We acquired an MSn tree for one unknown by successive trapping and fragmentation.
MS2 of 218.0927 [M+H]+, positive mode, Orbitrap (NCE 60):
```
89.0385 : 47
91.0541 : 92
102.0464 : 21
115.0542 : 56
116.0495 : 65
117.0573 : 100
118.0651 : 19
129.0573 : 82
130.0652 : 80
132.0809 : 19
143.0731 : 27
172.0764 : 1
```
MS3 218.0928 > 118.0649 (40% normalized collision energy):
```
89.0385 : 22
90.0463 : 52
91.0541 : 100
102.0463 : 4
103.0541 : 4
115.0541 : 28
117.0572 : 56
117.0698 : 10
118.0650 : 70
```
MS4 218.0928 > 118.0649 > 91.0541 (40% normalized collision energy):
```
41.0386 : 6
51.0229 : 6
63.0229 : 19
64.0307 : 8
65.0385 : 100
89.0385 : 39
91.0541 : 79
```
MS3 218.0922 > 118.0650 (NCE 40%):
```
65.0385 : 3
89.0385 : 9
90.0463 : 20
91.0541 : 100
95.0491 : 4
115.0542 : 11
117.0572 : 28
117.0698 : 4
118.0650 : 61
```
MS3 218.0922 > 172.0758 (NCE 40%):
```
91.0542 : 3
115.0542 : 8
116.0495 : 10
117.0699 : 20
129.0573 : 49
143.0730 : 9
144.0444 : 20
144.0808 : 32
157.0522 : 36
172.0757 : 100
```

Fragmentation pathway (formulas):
C11H12N3O2+ -(H2N2O)-> C11H10NO+
FORMULA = C11H11N3O2
SMILES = CCc1ccccc1-n1cc(C(=O)O)nn1
NAME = 1-(2-ethylphenyl)-1H-1,2,3-triazole-4-carboxylic acid
